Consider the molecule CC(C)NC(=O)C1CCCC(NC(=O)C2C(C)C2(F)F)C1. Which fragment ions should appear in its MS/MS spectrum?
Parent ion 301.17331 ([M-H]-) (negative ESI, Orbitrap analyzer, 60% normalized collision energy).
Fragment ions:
41.99804/39 [CNO-];
51.02348/15 [C4H3-];
66.03430/5 [C4H4N-];
94.02931/6 [C5H4NO-];
124.07616/100 [C7H10NO-]
